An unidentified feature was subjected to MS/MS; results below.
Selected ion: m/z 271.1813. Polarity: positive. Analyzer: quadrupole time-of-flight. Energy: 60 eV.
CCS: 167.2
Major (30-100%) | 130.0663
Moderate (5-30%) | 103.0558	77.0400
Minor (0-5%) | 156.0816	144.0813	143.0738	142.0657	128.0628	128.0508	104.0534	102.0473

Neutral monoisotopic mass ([M+H]+): 271.1813 - 1.0073 = 270.1740 Da
At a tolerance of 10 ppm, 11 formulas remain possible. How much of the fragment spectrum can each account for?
C17H22N2O +3.0 ppm, 99%
C7H23FN8S -3.8 ppm, 13%
C7H20F2N8O +4.5 ppm, 21%
C10H19FN8 +8.7 ppm, 23%
Fragment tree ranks C17H22N2O first (+3.0 ppm, RDBE 8).
Key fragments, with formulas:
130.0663 C9H8N+, loss of C8H15NO
128.0508 C9H6N+, loss of C8H17NO
77.0400 C6H5+, loss of C11H18N2O; phenyl
Top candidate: N-(1-cyclopropylethyl)-3-(1H-indol-5-yl)-N-methylpropanamide, C17H22N2O, SMILES CC(C1CC1)N(C)C(=O)CCc1ccc2[nH]ccc2c1
Configuration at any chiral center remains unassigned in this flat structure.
